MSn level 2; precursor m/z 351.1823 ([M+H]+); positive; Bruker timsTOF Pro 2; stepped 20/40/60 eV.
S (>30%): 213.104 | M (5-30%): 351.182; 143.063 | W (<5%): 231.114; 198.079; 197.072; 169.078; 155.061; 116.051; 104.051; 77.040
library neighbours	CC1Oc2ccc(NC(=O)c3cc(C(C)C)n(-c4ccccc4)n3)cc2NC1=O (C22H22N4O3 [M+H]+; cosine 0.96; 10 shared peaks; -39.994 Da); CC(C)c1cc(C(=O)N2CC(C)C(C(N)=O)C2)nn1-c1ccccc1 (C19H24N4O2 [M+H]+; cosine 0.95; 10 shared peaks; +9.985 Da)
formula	C20H22N4O2
precursor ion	C20H23N4O2+
smiles	COc1ccc(N(C)C(=O)c2cc(C(C)C)n(-c3ccccc3)n2)cn1
